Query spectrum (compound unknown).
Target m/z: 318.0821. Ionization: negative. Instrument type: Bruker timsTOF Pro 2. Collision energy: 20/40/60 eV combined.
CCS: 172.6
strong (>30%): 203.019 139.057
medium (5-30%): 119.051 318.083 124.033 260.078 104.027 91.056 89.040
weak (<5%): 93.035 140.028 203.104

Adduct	[M-H]-
Neutral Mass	319.0890
Precursor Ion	C13H17FNO5S-
Formula	C13H18FNO5S
Smiles	CCCN(CC(=O)O)S(=O)(=O)c1ccc(OC)c(F)c1C
Name	2-(N-propyl-3-fluoro-4-methoxy-2-methylbenzenesulfonamido)acetic acid
